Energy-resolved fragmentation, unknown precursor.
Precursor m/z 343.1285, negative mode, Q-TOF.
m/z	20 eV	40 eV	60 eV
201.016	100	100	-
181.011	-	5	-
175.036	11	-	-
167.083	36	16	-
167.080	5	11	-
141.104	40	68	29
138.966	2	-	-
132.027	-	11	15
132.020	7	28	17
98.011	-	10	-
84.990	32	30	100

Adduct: [M-H]-
Fragments: 167.083 C8H11N2O2-; 141.104 C7H13N2O-; 132.020 C6H3F3-; 98.011 C3H2N2O2-; 84.990 CF3O-
Formula: C16H19F3N2O3
Smiles: NC(=O)CN(C(=O)Cc1ccc(OC(F)(F)F)cc1)C1CCCC1
